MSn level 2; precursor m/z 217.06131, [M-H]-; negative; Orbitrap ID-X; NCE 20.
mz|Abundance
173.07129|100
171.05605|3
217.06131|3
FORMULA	C11H10N2O3
RDBE	8
SMILES	O=C(O)CCc1nc2ccccc2[nH]c1=O
